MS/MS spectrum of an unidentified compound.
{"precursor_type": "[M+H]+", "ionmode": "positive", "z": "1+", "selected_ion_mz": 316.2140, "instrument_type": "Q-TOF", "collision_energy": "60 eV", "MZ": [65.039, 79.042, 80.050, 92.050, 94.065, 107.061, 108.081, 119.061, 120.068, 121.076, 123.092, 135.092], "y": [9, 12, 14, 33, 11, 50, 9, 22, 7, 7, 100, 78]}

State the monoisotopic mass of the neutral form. 315.2059. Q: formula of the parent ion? C17H26N5O+. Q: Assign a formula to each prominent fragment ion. 135.092 C8H11N2+, 123.092 C7H11N2+, 119.061 C7H7N2+, 107.061 C6H7N2+, 92.050 C6H6N+. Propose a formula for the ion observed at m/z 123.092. C7H11N2+. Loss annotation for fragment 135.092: C9H15N3O. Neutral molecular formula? C17H25N5O. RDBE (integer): 8. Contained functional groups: secondary amine; aniline nitrogen; pyridine; pyrazole. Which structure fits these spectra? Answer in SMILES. CN(C)c1ccncc1CNCC1CCCOC1c1cn[nH]c1.
